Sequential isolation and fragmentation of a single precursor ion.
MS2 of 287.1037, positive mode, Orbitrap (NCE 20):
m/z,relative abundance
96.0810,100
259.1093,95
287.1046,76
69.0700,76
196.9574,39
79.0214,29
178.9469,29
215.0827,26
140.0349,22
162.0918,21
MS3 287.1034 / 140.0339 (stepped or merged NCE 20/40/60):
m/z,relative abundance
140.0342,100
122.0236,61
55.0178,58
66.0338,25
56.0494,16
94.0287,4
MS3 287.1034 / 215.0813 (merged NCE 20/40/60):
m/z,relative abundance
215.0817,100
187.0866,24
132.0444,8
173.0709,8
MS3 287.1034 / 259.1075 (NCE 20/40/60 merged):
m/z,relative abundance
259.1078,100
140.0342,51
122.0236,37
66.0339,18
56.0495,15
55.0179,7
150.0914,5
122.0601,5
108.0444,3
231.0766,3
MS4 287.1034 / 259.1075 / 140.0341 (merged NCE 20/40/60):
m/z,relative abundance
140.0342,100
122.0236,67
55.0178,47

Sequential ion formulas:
C15H15N2O4+, minus C9H9NO gives C6H6NO3+
C15H15N2O4+, minus C3H4O2 gives C12H11N2O2+
C15H15N2O4+, minus CO gives C14H15N2O3+, minus C8H9N gives C6H6NO3+
Q: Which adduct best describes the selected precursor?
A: [M+H-H2O]+
Q: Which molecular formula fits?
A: C15H16N2O5
Q: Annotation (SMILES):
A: CCOc1ccc(NC(=O)CCc2ocnc2C(=O)O)cc1
